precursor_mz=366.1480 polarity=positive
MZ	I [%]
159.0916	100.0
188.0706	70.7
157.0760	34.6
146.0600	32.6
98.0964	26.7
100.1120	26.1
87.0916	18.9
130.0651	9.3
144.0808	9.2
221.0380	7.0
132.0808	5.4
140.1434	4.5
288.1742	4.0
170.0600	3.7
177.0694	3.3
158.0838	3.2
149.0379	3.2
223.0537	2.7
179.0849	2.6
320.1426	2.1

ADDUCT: [M+H]+
NEUTRAL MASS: 365.1409
CANDIDATE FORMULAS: C17H23N3O4S (-0.6 ppm), C12H24ClN7O2S (+1.8 ppm), C10H17F6N7O (+2.3 ppm), C11H26Cl2FN5O3 (+2.9 ppm), C20H22F3NS (-4.9 ppm); 44 CHNOPSFCl formulas within 5 ppm
FORMULA: C17H23N3O4S
FRAGMENTS: 188.0706 C11H10NO2+; 159.0916 C10H11N2+; 157.0760 C10H9N2+
DIAGNOSTIC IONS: 159.0916 = tryptophan immonium; 130.0651 = indolylmethyl (quinolinium)
SMILES: CC1CCN(S(=O)(=O)NC(Cc2c[nH]c3ccccc23)C(=O)O)CC1
INSTRUMENT: Orbitrap ID-X
COLLISION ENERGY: 30% (normalized)
